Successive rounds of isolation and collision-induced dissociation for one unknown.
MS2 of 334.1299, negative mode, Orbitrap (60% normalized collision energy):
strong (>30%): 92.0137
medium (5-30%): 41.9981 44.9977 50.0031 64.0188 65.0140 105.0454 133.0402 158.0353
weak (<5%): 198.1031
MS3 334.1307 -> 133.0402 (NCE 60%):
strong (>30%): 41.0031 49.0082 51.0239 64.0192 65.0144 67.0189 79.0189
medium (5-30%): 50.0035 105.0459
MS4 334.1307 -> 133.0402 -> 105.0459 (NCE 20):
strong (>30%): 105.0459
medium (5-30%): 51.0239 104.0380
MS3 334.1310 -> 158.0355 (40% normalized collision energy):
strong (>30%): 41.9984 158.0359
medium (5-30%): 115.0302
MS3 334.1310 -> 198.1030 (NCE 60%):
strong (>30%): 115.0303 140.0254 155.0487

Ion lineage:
C18H16N5O2- -(C11H11N3O)-> C7H5N2O- -(CO)-> C6H5N2-
C18H16N5O2- -(C10H12N2O)-> C8H4N3O-
- Note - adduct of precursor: [M-H]-
- Top-ranked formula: C18H17N5O2
- Molecular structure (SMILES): CC(C)n1ncc2ccc(NC(=O)c3cc(-c4ccco4)[nH]n3)cc21
